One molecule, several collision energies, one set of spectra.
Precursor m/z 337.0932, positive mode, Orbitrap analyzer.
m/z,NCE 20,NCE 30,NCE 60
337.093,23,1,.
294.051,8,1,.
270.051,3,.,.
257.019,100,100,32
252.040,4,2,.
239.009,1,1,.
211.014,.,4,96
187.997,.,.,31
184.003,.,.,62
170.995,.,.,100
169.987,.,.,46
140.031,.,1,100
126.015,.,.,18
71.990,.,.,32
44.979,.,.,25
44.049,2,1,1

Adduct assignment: [M+H]+. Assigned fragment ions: 211.014 C9H5F2N2S+; 126.015 C6H2F2N+. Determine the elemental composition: C15H14F2N4OS. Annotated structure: CC(C#N)CN(C)C(=O)c1csc(Nc2cc(F)cc(F)c2)n1.
